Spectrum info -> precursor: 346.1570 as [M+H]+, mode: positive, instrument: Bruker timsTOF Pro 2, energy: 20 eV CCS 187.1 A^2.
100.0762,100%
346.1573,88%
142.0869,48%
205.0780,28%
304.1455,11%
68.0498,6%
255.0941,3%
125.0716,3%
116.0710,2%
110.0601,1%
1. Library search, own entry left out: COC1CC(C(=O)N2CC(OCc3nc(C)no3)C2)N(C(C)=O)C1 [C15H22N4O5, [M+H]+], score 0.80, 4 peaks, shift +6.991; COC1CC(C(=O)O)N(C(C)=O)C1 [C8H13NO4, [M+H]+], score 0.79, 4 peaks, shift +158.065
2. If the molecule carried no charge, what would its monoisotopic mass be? 345.1489
3. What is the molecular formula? C18H20FN3O3
4. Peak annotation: 205.0780 C11H10FN2O+, 142.0869 C7H12NO2+, 100.0762 C5H10NO+
5. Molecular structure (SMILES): COC1CC(c2nnc(C3CC3c3ccc(F)cc3)o2)N(C(C)=O)C1
